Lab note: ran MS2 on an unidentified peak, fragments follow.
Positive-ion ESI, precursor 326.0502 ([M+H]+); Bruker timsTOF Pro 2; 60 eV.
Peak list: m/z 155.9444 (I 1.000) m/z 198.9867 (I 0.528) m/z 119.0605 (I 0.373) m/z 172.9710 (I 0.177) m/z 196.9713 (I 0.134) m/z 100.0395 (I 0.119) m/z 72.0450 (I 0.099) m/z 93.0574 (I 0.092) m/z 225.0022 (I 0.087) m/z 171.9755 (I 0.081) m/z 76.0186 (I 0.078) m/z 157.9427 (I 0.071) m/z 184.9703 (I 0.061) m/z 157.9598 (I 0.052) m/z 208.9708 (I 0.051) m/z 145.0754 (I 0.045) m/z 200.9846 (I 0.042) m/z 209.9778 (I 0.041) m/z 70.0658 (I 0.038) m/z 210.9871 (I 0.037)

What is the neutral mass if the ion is [M+H]+? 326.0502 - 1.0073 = 325.0429 Da.
Allowing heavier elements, C13H16BrN3O2 fits at +1.0 ppm (RDBE 7).
Fragment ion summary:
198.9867 C7H8BrN2+, loss of C6H9NO2
196.9713 C7H6BrN2+, loss of C6H11NO2
172.9710 C5H6BrN2+, loss of C8H11NO2
155.9444 C5H3BrN+, loss of C8H14N2O2
119.0605 C7H7N2+, loss of C6H10BrNO2
Likely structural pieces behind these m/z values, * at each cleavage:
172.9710 *N(*)c1ccc(Br)cn1
155.9444 *c1ccc(Br)cn1
Thus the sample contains 3-[4-(5-bromopyridin-2-yl)piperazin-1-yl]oxolan-2-one (C13H16BrN3O2), drawn as O=C1OCCC1N1CCN(c2ccc(Br)cn2)CC1.
